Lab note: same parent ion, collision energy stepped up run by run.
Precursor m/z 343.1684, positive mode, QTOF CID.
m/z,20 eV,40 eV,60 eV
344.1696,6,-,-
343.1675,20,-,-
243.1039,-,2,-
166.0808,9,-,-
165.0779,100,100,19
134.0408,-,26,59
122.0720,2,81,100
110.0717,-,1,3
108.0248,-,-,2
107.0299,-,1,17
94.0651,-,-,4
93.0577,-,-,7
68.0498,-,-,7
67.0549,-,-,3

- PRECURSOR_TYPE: [M+H]+
- What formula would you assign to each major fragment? 165.0779 C7H9N4O+; 134.0408 C8H5FN+; 107.0299 C7H4F+
- What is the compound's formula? C17H19FN6O
- SMILES: CCN(Cc1ccc(C#N)cc1F)C(=O)NCc1nnc2n1CCC2
